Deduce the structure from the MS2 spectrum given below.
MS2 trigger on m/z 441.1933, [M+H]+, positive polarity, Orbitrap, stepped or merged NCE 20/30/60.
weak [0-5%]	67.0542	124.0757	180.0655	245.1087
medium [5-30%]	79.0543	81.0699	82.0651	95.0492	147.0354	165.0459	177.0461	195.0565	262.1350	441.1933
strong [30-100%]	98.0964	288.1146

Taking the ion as [M+H]+, the neutral mass is 441.1933 - 1.0073 = 440.1860 Da.
Of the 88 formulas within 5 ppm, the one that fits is C23H25FN4O4 (+0.1 ppm, RDBE 13).
Fragment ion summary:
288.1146 C15H15FN3O2+, loss of C8H11NO2
262.1350 C14H17FN3O+, loss of C9H9NO3
177.0461 C9H6FN2O+, loss of C14H20N2O3
165.0459 C8H6FN2O+, loss of C15H20N2O3
147.0354 C8H4FN2+, loss of C15H22N2O4
98.0964 C6H12N+, loss of C17H14FN3O4
81.0699 C6H9+, loss of C17H17FN4O4
With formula C23H25FN4O4, the structure that explains the spectrum is COc1ccc(NC(=O)N2CCC(Cn3cnc4cc(F)ccc4c3=O)CC2)c(OC)c1.
Exact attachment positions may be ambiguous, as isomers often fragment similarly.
